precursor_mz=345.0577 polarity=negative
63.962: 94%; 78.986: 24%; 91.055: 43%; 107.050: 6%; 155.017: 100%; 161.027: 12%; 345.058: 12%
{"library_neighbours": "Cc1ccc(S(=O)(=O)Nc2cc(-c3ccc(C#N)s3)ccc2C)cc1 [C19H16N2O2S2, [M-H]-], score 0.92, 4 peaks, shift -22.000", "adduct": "[M-H]-", "formula": "C13H18N2O5S2", "precursor_ion": "C13H17N2O5S2-", "groups": "amide; sulfone; sulfonamide; benzene ring", "smiles": "C1CC(CC(=O)NNS(=O)(=O)c2ccc(C)cc2)CS1(=O)=O", "instrument": "Orbitrap ID-X, MSn scans merged into one pseudo-MS2", "collision_energy": "stepped or merged NCE 20/30/40/60"}
